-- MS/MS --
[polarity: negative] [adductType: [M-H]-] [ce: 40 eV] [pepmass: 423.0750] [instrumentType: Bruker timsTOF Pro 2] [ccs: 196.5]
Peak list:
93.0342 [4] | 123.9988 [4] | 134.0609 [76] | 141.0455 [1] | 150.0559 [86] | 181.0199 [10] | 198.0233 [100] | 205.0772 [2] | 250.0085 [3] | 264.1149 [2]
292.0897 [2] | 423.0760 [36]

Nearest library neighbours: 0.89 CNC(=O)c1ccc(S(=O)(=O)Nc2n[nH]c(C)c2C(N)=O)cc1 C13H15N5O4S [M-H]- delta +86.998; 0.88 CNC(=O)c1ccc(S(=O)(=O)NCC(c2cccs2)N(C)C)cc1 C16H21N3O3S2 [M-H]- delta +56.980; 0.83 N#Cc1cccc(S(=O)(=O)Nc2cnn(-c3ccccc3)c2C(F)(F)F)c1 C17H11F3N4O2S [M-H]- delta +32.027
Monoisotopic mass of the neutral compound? 424.0817
Formula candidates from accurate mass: C18H15F3N4O3S (+1.4 ppm), C11H19ClF6N2O6 (-3.1 ppm), C22H13N6O2P (-3.5 ppm), C11H21FN2O12S (+5.5 ppm), C19H14FN6O3P (-6.2 ppm); 282 CHNOPSFCl formulas within 10 ppm
What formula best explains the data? C18H15F3N4O3S
Q: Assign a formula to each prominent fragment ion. 198.0233 C8H8NO3S-, 134.0609 C8H8NO-
Report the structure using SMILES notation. CNC(=O)c1ccc(S(=O)(=O)Nc2cnn(-c3ccccc3)c2C(F)(F)F)cc1
